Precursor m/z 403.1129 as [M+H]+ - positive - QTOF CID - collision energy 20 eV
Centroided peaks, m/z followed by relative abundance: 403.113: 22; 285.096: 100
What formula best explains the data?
C18H13F3N6O2
Fragment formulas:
285.096 C12H12F3N4O+
Candidate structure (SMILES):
N#Cc1ccc(C(=O)N2CCC(c3nc(-c4cccnc4)no3)(C(F)(F)F)C2)[nH]1
